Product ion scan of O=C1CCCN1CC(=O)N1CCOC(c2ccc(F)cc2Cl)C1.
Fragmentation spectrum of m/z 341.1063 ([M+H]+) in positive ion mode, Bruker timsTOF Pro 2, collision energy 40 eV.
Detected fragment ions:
big peaks, >30%: m/z 98.0606
mid-size peaks, 5-30%: m/z 70.0662, 126.0558
